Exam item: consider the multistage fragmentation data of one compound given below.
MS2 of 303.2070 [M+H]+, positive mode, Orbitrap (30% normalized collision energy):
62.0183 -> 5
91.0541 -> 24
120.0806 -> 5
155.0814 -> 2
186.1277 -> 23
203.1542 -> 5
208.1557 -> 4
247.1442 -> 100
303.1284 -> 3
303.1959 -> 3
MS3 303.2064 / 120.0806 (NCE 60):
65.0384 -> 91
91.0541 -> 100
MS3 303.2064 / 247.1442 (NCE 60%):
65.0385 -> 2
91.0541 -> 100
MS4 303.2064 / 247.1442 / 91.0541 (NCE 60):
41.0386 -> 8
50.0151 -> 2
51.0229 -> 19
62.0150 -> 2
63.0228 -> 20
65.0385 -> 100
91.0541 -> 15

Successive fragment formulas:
C18H27N2O2+, minus C10H17NO2 gives C8H10N+
C18H27N2O2+, minus C4H8 gives C14H19N2O2+, minus C7H12N2O2 gives C7H7+
Question: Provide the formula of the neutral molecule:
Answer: C18H26N2O2
Question: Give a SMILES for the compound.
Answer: CC(C)(C)OC(=O)N1CCCC12CN(Cc1ccccc1)C2
